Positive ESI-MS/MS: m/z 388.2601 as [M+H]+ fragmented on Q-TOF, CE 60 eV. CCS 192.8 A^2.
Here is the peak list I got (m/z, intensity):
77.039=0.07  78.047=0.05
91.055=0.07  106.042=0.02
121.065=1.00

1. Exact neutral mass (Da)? 387.2522
2. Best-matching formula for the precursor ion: C22H34N3O3+
3. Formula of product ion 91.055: C7H7+
4. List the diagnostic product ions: 121.065 = methoxybenzyl, 91.055 = benzyl/tropylium, 77.039 = phenyl
5. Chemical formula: C22H33N3O3
6. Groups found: amide, methoxy, tertiary amine, benzene ring, pyrrolidine
7. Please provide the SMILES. CCCC(=O)N1CCCC1C(=O)N1CCCN(Cc2ccc(OC)cc2)CC1
